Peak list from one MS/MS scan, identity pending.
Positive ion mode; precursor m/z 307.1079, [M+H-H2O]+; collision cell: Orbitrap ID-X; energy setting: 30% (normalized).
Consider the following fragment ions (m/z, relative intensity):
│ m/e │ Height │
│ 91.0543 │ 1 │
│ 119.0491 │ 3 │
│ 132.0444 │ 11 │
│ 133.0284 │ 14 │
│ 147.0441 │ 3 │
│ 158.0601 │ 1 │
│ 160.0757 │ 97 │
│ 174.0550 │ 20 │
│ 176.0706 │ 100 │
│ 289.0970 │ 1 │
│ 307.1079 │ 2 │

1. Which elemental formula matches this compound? C18H16N2O4
2. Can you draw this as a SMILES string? O=C1c2ccccc2C(O)N1CCN1C(=O)c2ccccc2C1O
3. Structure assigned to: 2,2'-ethane-1,2-diylbis(3-hydroxy-2,3-dihydro-1H-isoindol-1-one)
